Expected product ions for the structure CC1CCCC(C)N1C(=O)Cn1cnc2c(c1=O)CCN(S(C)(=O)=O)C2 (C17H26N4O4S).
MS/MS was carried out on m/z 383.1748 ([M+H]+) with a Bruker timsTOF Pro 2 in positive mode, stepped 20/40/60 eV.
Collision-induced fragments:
270.055, 100 / 114.128, 73 / 190.062, 64 / 162.067, 64 / 383.176, 53 / 242.060, 18 / 107.061, 16 / 112.112, 13 / 134.072, 10 / 272.052, 8 / 132.056, 7 / 214.065, 7 / 164.082, 5 / 80.049, 5 / 105.045, 5 / 126.128, 3
Ion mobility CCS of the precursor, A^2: 195.4
